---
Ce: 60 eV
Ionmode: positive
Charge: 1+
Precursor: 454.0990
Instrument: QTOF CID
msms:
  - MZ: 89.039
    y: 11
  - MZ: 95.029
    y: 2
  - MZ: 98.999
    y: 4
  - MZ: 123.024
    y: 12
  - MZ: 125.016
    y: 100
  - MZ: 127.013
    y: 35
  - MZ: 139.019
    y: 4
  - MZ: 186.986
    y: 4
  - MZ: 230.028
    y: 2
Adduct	[M+H]+
Formula	C20H21ClFN3O4S
Smiles	CCNS(=O)(=O)c1ccc(F)c(C(=O)N2CCN(Cc3cccc(Cl)c3)C(=O)C2)c1
